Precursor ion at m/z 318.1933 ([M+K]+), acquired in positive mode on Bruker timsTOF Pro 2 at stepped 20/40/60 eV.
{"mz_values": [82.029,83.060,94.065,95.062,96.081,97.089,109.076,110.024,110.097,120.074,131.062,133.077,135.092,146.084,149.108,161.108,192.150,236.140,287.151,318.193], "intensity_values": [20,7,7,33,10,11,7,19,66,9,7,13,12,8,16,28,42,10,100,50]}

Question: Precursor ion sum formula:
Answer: C16H29KN3O+
Question: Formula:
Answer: C16H29N3O
Question: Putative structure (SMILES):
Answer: CNC(=O)CN1CCC(NC2CCC3CCC2C3)CC1
